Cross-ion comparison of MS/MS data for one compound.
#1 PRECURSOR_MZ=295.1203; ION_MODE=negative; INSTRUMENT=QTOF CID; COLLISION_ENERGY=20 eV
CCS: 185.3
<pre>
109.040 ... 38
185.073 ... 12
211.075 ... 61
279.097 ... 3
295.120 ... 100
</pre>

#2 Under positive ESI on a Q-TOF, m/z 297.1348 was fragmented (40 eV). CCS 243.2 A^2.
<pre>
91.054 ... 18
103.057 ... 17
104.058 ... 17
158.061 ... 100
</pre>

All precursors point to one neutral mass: 296.1276 from 295.1203 as [M-H]-; 296.1275 from 297.1348 as [M+H]+.
Q: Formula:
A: C16H16N4O2
Q: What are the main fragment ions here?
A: from the [M-H]- precursor, 185.073 C11H9N2O-; 109.040 C5H5N2O-
Q: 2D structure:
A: Cc1ccc2cc(C(=O)NCc3nnc(C4CC4)o3)[nH]c2c1
